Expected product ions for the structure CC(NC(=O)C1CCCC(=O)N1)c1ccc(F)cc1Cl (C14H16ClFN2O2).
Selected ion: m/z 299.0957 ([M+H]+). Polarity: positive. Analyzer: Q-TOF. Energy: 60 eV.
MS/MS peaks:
{"mz": [75.0227,98.0597,101.0387,121.0451,122.0521,137.0152,157.0215],
 "intensity": [237,83,1000,279,159,109,85],
 "annotation": ["C6H3+","C5H8NO+","C8H5+","C8H6F+","C8H7F+","C8H6Cl+","C8H7ClF+"]}
CCS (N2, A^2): 173.0
